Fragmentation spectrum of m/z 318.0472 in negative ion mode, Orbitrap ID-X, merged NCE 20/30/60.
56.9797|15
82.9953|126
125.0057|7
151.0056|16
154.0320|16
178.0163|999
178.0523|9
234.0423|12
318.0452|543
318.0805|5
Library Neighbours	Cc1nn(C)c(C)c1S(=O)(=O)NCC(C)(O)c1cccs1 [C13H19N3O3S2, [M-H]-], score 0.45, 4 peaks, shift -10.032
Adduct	[M-H]-
Neutral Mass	319.0546
Formula	C15H14ClN3OS
Smiles	OC(CCNc1ncnc2ccc(Cl)cc12)c1ccsc1
